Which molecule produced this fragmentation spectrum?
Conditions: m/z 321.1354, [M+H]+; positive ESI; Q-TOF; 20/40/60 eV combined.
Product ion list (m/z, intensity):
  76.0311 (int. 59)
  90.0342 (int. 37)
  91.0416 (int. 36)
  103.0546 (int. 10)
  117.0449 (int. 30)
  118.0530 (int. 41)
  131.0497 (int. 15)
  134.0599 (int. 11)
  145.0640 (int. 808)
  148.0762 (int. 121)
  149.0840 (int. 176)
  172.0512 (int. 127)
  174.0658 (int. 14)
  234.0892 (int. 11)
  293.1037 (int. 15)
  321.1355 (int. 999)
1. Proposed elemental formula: C18H16N4O2
2. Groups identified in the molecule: amide, phenol, benzene ring
3. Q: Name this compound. 1-[4-(4H-1,2,4-triazol-4-yl)benzoyl]-1,2,3,4-tetrahydroquinolin-8-ol
4. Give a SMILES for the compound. O=C(c1ccc(-n2cnnc2)cc1)N1CCCc2cccc(O)c21
